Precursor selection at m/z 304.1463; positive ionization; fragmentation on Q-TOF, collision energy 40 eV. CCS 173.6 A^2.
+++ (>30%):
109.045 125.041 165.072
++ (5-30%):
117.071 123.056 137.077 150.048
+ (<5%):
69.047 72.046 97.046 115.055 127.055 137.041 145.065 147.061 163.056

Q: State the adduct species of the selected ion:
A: [M+H]+
Q: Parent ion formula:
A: C16H19FN3O2+
Q: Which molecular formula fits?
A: C16H18FN3O2
Q: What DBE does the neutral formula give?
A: 9
Q: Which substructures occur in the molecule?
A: amide, benzene ring, pyrazole, aryl fluoride
Q: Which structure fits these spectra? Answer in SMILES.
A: O=C(CCn1cccn1)NC1CCCOc2cc(F)ccc21
